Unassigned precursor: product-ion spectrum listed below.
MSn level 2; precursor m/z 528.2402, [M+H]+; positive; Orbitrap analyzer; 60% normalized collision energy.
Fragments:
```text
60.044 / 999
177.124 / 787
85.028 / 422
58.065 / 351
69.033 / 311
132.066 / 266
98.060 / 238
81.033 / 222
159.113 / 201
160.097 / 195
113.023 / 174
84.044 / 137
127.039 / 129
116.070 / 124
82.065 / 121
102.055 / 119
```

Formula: C20H37N3O13
Smiles: CNC1CC(N)C(O)C(OC2OC(CO)C(O)C3OC4(OC(C(N)CO)C(O)C(O)C4O)OC23)C1O
Name: hygromycin b
Main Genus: Streptomyces
